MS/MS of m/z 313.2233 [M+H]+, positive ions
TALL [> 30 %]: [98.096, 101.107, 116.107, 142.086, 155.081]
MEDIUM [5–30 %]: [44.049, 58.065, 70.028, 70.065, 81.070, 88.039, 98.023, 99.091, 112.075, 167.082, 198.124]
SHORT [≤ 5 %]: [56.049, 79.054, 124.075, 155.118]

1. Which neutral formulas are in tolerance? C13H30F2N4S (+0.3 ppm), C15H28N4O3 (-0.4 ppm), C9H29N8O2P (+2.9 ppm), C12H29FN4O4 (-4.0 ppm); 5 CHNOPSFCl formulas within 5 ppm
2. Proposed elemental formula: C15H28N4O3
3. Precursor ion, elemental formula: C15H29N4O3+
4. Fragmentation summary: 155.081 C7H11N2O2+, 116.107 C6H14NO+, 101.107 C5H13N2+
5. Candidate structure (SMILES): C1CN(C)CCN1C(=O)CCNC(=O)N1CCCC(CO)C1
6. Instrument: Orbitrap ID-X
7. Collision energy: NCE 60
